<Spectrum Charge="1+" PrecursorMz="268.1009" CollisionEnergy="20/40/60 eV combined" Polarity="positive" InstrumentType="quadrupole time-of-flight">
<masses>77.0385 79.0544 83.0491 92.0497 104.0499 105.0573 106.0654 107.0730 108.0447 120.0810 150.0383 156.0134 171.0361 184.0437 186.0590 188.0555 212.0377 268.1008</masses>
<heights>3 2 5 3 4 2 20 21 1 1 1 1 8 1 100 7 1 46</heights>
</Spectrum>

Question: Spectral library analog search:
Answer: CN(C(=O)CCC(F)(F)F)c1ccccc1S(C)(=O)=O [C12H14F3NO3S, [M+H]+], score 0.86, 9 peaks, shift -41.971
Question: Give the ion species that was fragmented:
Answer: [M+H]+
Question: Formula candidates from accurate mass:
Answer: C8H12F3N5O2 (-2.6 ppm), C13H17NO3S (+2.7 ppm), C11H19F2NS2 (+3.5 ppm), C10H15F2NO5 (+6.7 ppm), C5H13F4N5O3 (-6.8 ppm); 17 CHNOPSFCl formulas within 10 ppm
Question: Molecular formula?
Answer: C13H17NO3S
Question: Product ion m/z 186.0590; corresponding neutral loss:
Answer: C5H6O
Question: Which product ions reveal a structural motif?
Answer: 77.0385 = phenyl
Question: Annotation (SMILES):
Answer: C=CCCC(=O)N(C)c1ccccc1S(C)(=O)=O
